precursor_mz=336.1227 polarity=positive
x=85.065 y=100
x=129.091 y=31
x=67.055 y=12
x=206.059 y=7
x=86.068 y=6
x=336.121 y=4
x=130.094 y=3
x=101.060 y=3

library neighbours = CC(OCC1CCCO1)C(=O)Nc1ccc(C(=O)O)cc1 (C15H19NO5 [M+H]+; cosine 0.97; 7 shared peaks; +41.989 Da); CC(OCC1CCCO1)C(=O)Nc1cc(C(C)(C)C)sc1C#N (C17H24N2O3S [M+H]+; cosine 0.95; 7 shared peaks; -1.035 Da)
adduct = [M+H]+
candidate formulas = C18H19F2NOS (-0.4 ppm), C12H18F5NO4 (-0.5 ppm), C12H19ClFN5O3 (-1.9 ppm), C15H17F4NO3 (+2.9 ppm), C13H14F5N5 (-4.5 ppm); 68 CHNOPSFCl formulas within 10 ppm
formula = C15H17F4NO3
smiles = CC(OCC1CCCO1)C(=O)Nc1cc(C(F)(F)F)ccc1F
instrument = Bruker timsTOF Pro 2
collision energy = 20/40/60 eV combined
ccs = 172.2
